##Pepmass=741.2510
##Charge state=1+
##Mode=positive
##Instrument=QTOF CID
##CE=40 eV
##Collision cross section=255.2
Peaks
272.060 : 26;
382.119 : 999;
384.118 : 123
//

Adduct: [2M+Na]+
Formula: C18H21N3O3S
